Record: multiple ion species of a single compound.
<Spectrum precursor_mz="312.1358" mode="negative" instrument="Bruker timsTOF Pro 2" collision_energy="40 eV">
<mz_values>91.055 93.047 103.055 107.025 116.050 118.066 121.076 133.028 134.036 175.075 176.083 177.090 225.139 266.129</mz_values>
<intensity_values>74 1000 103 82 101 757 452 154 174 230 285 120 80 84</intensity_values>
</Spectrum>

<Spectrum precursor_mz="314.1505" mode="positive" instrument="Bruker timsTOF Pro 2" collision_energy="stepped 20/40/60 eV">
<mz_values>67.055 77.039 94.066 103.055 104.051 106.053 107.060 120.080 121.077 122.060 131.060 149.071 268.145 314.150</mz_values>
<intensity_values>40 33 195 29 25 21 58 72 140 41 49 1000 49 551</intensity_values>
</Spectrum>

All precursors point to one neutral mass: 313.1431 from 312.1358 as [M-H]-; 313.1432 from 314.1505 as [M+H]+.
{"formula": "C17H19N3O3", "fragments": "from the [M-H]- precursor, 176.083 C9H10N3O-; 134.036 C6H4N3O-; 121.076 C7H9N2-; 118.066 C8H8N-; 103.055 C8H7-", "smiles": "CC(C)c1ncncc1C(=O)NC(Cc1ccccc1)C(=O)O"}
